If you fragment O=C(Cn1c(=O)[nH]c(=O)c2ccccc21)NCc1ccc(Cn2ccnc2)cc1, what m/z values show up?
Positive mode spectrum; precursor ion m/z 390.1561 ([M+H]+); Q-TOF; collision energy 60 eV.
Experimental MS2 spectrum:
132.0451 -- 100 C8H6NO+; 120.0814 -- 12 C8H10N+; 93.0705 -- 7 C7H9+; 77.0389 -- 4 C6H5+; 175.0509 -- 4 C9H7N2O2+; 105.0338 -- 3; 119.0736 -- 2 C8H9N+; 91.0548 -- 2 C7H7+; 104.0502 -- 2 C7H6N+
Ion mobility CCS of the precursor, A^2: 180.3
